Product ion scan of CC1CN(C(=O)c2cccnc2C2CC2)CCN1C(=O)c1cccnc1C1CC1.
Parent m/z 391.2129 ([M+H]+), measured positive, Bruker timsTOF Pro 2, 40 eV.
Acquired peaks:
above 30% of base peak: m/z 146.0605 118.0654
5-30%: m/z 117.0577 229.1332 91.0542
below 5%: m/z 148.0760 391.2139 120.0807
Collision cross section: 198.3
